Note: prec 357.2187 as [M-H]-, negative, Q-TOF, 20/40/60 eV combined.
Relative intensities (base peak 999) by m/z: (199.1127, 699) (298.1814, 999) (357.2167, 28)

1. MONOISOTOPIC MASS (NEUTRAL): 358.2256
2. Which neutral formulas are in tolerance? C21H30N2O3 (+0.9 ppm), C14H30N8OS (-1.0 ppm), C11H31FN8O2S (-4.2 ppm), C20H35ClO3 (-4.2 ppm), C14H27FN8O2 (+5.2 ppm); 29 CHNOPSFCl formulas within 10 ppm
3. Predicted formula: C21H30N2O3
4. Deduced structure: Cc1ccccc1C1(C(=O)N2CCCC(O)(CC(N)=O)C2)CCCCC1
